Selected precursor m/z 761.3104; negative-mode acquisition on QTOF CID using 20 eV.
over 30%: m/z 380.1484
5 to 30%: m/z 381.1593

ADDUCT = [2M-H]-
FORMULA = C22H23NO5
FRAGMENTS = 380.1484 C22H22NO5-
